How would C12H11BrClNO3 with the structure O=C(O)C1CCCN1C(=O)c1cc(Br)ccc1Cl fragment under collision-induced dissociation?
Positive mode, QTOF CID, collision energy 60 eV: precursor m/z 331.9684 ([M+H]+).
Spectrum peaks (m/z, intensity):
{(74.015 4) <C6H2+>; (108.986 6) <C6H2Cl+>; (152.935 3) <C6H2Br+>; (188.910 100) <C6H3BrCl+>; (216.906 34) <C7H3BrClO+>; (216.913 5)}
